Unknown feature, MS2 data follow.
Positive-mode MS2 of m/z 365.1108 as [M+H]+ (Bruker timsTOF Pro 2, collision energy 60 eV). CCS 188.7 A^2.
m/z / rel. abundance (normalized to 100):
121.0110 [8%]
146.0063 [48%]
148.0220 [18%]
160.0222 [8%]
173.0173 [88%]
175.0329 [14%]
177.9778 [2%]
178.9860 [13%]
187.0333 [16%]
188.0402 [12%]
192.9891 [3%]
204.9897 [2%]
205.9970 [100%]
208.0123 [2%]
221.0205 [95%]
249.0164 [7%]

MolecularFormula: C16H20N4O2S2
Moieties: amide, urea, thioether, thiophene, pyrimidine
Inferred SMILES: CC(C)(C)NC(=O)NC(=O)CSc1ncnc2sc3c(c12)CCC3
